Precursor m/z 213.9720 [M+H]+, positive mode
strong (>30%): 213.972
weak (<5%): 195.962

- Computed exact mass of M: 212.9651
- Elemental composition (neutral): C8H4ClNO2S
- Fragment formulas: 195.962 C8H3ClNOS+
- Substructure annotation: carboxylic acid; pyridine; thiophene; aryl chloride
- Best-matching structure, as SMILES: O=C(O)c1csc2cc(Cl)cnc12
- MS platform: Orbitrap ID-X
- Which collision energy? 15% (normalized)
